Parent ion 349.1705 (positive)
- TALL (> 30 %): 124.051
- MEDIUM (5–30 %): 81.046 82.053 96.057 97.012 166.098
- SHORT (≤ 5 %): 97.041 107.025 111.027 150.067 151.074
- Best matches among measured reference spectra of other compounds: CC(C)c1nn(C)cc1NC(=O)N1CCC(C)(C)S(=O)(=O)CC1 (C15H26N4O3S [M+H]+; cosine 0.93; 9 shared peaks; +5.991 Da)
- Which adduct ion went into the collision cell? [M+H]+
- Monoisotopic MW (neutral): 348.1620
- Possible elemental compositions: C16H26ClF5 (-3.1 ppm), C17H24N4O2S (+3.5 ppm), C14H28N4O2S2 (-6.2 ppm), C17H27F2O3P (-9.7 ppm); 53 CHNOPSFCl formulas within 10 ppm
- Which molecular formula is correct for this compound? C17H24N4O2S
- Equivalents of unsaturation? 8
- Predicted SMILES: CC1CN(C(=O)Nc2cn(C)nc2C(C)C)CC(c2ccsc2)O1
- Instrument: Bruker timsTOF Pro 2
- CE: 60 eV
- Collision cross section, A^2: 194.2
